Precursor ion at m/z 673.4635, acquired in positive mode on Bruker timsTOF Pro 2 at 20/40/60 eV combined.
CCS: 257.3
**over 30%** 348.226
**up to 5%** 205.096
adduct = [2M+Na]+
neutral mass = 325.2365
formula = C17H31N3O3
fragments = 348.226 C17H31N3NaO3+
smiles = C1C(C(C)C)OCCCN1C(=O)NCC1CC(=O)N(CCC)C1
name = N-[(5-oxo-1-propylpyrrolidin-3-yl)methyl]-2-(propan-2-yl)-1,4-oxazepane-4-carboxamide
